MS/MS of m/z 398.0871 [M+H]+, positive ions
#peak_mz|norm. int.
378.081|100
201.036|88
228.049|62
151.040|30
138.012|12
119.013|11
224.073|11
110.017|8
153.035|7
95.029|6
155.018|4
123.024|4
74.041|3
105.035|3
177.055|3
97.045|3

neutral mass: 397.0796
candidate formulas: C18H17F2NO5S (+0.7 ppm), C12H23Cl2F2N3O3S (-1.8 ppm), C13H15ClF3N5O4 (+8.5 ppm); 185 CHNOPSFCl formulas within 10 ppm
formula: C18H17F2NO5S
fragments: 378.081 C18H17FNO5S+; 123.024 C7H4FO+; 119.013 C7H3O2+
groups: amide, sulfone, methoxy, benzene ring
smiles: COc1cccc(C(=O)N2CCS(=O)(=O)c3ccccc3C2)c1OC(F)F
instrument: Bruker timsTOF Pro 2
collision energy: stepped 20/40/60 eV
ccs: 180.9
